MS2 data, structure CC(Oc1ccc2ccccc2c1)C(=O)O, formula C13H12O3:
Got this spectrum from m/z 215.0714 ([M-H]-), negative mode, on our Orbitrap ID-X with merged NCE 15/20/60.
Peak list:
>30% at m/z 143.0496.
5-30% at m/z 71.0134, 115.0549, 215.0708.
